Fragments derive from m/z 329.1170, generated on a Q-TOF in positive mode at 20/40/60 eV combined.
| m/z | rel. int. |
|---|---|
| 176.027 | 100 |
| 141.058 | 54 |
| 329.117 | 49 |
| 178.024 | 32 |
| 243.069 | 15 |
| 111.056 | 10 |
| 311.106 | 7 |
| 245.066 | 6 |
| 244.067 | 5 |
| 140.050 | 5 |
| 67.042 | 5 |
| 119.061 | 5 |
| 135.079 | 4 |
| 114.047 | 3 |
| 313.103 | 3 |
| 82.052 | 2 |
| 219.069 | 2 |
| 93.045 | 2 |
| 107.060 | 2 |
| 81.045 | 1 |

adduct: [M+H]+
neutral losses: H2O (water) to 311.106
formula: C17H17ClN4O
smiles: OC1CC(NCc2cc(Cl)cc3cccnc23)C1n1cccn1
